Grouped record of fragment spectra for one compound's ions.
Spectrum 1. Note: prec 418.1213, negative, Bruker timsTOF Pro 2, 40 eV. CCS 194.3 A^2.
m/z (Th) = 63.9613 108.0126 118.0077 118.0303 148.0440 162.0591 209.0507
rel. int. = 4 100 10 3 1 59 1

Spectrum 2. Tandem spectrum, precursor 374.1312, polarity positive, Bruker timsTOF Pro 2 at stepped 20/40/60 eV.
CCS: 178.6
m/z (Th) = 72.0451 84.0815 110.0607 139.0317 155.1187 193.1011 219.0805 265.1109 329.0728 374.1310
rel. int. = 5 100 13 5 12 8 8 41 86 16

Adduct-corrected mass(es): 373.1231 from 418.1213 as [M+HCOO]-, 373.1239 from 374.1312 as [M+H]+.
FORMULA	C16H24ClN3O3S
FRAGMENTS	from the [M+HCOO]- precursor, 162.0591 C6H12NO2S-, 108.0126 C2H6NO2S-, 63.9613 O2S-
NAME	N-[2-(3-chlorophenyl)ethyl]-3-(dimethylsulfamoyl)piperidine-1-carboxamide
SMILES	CN(C)S(=O)(=O)C1CCCN(C(=O)NCCc2cccc(Cl)c2)C1
